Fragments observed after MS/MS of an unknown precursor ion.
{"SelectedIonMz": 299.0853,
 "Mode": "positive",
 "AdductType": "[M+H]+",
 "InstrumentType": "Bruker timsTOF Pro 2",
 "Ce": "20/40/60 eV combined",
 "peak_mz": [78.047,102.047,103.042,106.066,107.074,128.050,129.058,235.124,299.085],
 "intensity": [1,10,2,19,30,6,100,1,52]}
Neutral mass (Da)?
298.0776
Formula, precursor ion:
C16H15N2O2S+
Write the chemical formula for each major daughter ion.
129.058 C9H7N+; 128.050 C9H6N+; 107.074 C7H9N+; 106.066 C7H8N+
Can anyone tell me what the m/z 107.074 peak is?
C7H9N+
The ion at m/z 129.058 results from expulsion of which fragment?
C7H8NO2S
Neutral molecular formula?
C16H14N2O2S
Total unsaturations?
11
Which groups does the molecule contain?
aniline nitrogen, sulfonamide, benzene ring, pyridine
Propose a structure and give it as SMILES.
Cc1ccc(NS(=O)(=O)c2cccc3cnccc23)cc1
